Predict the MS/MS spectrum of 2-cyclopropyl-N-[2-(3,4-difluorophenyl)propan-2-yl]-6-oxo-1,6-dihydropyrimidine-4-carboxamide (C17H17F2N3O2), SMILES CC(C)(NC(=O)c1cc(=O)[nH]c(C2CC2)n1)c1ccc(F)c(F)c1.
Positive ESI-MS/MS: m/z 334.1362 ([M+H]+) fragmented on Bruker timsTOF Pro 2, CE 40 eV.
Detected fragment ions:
> 30 %: 127.036 / 155.068 [C9H9F2+]
5–30 %: 68.050 [C4H6N+] / 135.054 [C7H7N2O+] / 135.059 [C9H8F+] / 163.049 [C8H7N2O2+] / 180.074 / 180.080
≤ 5 %: 95.061 [C5H7N2+] / 113.040 / 129.041 / 129.071 / 133.065 / 180.070 / 182.078 [C10H10F2N+] / 277.134
CCS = 184.4
